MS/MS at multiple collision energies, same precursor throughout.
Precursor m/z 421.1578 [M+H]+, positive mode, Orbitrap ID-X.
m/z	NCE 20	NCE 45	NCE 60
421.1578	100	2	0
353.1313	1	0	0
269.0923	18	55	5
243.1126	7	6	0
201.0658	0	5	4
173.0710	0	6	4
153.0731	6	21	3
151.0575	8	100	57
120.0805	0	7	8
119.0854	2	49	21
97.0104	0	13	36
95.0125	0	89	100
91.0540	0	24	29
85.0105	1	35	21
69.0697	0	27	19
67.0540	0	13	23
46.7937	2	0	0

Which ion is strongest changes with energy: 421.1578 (C24H25N2O3S+) at the low end, 95.0125 (C5H3O2+) at the high end.
formula: C24H24N2O3S
smiles: O=C(c1ccco1)N1CCc2ccc(NC(=O)C3(c4cccs4)CCCC3)cc2C1
